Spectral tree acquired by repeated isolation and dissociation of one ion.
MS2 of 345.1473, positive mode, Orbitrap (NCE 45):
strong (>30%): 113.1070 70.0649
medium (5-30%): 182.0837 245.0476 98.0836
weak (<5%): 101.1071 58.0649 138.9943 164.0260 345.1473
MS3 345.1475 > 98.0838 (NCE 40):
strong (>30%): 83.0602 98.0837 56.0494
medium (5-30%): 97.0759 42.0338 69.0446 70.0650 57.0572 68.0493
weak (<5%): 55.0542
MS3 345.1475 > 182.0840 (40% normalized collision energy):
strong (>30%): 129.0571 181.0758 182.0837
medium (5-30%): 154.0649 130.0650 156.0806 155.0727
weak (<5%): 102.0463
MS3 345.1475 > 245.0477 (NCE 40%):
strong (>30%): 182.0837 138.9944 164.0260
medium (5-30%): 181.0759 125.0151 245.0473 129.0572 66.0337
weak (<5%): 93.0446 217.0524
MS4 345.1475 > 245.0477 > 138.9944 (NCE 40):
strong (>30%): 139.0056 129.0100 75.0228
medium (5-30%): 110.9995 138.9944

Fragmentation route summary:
C18H22ClN4O+ -(C13H12ClN2O)-> C5H10N2+
C18H22ClN4O+ -(C6H12ClN2O)-> C12H10N2+
C18H22ClN4O+ -(C5H12N2)-> C13H10ClN2O+
Determine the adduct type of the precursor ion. [M+H]+
What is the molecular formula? C18H21ClN4O
Top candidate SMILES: CN1CCN(CC(C#N)Cc2cc(-c3ccccc3Cl)on2)CC1
